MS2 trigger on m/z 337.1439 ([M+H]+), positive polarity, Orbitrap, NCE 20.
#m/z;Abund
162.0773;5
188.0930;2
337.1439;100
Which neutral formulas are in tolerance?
C14H20N6O2S (-0.7 ppm), C8H19F3N6O5 (-0.8 ppm), C16H23F3O2S (-1.4 ppm), C21H20O4 (+1.4 ppm), C14H17F5N4 (-2.1 ppm); 29 CHNOPSFCl formulas within 5 ppm
Predicted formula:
C14H20N6O2S
Peak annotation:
162.0773 C7H8N5+
Can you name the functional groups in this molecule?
sulfonamide; imidazole; pyrimidine
Assigned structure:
CN(CC1CN(c2ncnc3ncn(C)c23)C1)S(=O)(=O)C1CC1
